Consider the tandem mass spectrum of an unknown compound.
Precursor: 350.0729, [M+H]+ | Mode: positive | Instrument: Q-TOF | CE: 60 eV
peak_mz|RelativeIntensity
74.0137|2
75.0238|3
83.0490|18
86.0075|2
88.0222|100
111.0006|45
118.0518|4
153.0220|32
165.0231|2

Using [M+H]+, the arithmetic 350.0729 - 1.0073 gives 349.0656 Da for M.
Mass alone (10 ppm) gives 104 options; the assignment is C16H16ClN3O2S, error +1.3 ppm, RDBE 10.
Candidate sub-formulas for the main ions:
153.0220 C7H6ClN2+, loss of C9H11NO2S
118.0518 C7H6N2+, loss of C9H11ClNO2S
111.0006 C4H3N2S+, loss of C12H14ClNO2
88.0222 C3H6NS+, loss of C13H11ClN2O2
83.0490 C5H7O+, loss of C11H10ClN3OS
Product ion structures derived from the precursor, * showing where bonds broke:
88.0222 *C1CSCN1*
83.0490 *C(=O)C1CCC1
Structure: O=C(C1CCC1)N1CSCC1c1nc(-c2cccc(Cl)c2)no1 (C16H16ClN3O2S).
